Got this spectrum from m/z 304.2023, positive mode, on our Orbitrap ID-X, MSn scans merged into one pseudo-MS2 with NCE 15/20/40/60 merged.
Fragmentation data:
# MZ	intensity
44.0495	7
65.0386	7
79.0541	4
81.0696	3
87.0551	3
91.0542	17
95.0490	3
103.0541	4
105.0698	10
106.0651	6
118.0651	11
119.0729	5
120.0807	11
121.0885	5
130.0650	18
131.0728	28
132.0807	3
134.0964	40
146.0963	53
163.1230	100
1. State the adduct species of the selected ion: [M+H]+
2. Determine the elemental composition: C17H25N3O2
3. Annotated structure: CN1CCN(C(=O)NC2CCC(O)CC2)Cc2ccccc21
